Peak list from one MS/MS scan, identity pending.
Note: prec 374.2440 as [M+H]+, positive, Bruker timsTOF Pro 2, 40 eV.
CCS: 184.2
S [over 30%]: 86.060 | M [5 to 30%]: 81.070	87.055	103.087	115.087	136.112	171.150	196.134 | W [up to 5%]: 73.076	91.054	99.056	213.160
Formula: C21H31N3O3
Smiles: CC(=O)N1CCN(C(=O)NCCCc2ccccc2)CCC12CCOCC2
